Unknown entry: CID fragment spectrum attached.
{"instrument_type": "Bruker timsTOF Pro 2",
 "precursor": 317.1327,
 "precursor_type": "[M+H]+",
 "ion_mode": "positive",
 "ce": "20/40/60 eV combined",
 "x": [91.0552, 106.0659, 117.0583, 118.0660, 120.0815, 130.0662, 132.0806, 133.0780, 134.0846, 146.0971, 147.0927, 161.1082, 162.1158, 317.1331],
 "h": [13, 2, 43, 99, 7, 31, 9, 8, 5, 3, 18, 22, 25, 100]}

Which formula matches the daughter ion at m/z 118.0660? C8H8N+. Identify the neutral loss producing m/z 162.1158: C7H7O2S. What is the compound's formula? C17H20N2O2S. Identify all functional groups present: tertiary amine, aniline nitrogen, sulfonamide, benzene ring. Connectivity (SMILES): Cc1cccc(S(=O)(=O)N2CCN(C)Cc3ccccc32)c1.
